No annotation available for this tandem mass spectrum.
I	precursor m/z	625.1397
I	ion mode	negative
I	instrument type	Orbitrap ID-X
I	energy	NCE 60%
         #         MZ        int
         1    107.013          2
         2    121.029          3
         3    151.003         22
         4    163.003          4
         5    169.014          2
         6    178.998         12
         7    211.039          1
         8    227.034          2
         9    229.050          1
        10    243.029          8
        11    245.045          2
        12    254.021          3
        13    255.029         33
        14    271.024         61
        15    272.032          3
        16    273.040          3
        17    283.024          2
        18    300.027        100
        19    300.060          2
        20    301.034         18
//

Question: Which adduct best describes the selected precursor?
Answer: [M-H]-
Question: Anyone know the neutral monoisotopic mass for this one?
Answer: 626.1483
Question: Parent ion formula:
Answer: C27H29O17-
Question: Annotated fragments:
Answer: 301.034 C15H9O7-; 300.027 C15H8O7-; 271.024 C14H7O6-; 255.029 C14H7O5-; 151.003 C7H3O4-
Question: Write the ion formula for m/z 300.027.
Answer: C15H8O7-
Question: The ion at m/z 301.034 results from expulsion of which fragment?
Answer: C12H20O10
Question: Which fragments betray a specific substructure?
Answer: 151.003 = flavonoid A-ring RDA ion (1,3A-)
Question: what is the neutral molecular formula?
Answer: C27H30O17
Question: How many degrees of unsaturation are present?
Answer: 13
Question: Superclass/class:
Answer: Phenylpropanoids and polyketides > Flavonoids
Question: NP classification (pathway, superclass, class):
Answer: Shikimates and Phenylpropanoids; Flavonoids
Question: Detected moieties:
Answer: phenol; alcohol; glycoside; benzene ring
Question: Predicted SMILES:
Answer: OC1C(CO)OC(OCC2OC(Oc3c(-c4ccc(O)c(O)c4)oc4cc(O)cc(O)c4c3=O)C(O)C(O)C2O)C(O)C1O
Question: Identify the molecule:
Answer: Quercetin 3-gentiobioside
Question: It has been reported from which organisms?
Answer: Vicia faba, Vachellia tortilis, Arnica viscosa, among others
